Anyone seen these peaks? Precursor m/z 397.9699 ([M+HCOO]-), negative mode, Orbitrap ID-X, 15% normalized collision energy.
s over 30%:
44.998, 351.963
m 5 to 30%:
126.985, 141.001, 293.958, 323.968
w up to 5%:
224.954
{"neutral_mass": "352.9721", "precursor_ion": "C15H13BrNO5S-", "fragments": "351.963 C14H11BrNO3S-; 323.968 C13H11BrNO2S-; 141.001 C6H5O2S-; 126.985 C5H3O2S-; 44.998 CHO2-", "formula": "C14H12BrNO3S", "groups": "ester; amide; benzene ring; thiophene; aryl bromide", "smiles": "O=C(COC(=O)c1ccsc1)NCc1ccc(Br)cc1"}
